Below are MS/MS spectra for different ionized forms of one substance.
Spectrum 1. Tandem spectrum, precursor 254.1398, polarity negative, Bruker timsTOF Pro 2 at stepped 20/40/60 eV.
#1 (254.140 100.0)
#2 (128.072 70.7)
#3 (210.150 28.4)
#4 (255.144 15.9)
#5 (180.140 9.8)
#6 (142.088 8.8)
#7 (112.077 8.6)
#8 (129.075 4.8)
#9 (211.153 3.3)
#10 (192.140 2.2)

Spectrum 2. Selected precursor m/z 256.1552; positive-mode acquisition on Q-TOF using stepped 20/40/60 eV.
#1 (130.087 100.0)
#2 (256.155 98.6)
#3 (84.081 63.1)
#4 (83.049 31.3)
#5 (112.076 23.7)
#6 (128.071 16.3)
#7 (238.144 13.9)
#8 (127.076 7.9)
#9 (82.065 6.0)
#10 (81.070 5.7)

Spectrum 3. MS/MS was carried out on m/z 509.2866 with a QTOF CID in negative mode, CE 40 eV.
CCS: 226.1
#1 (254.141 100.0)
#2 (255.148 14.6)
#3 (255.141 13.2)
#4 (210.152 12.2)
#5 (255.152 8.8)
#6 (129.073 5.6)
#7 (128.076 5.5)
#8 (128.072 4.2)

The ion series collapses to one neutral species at 255.1471 from 254.1398 as [M-H]-, 255.1479 from 256.1552 as [M+H]+, 255.1469 from 509.2866 as [2M-H]-.
{"formula": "C13H21NO4", "fragments": "from the [2M-H]- precursor, 254.141 C13H20NO4-, 210.152 C12H20NO2-, 128.072 C6H10NO2-", "smiles": "CC1(C(=O)O)CCN(C(=O)CC2CCOCC2)C1", "name": "3-methyl-1-[2-(oxan-4-yl)acetyl]pyrrolidine-3-carboxylic acid"}
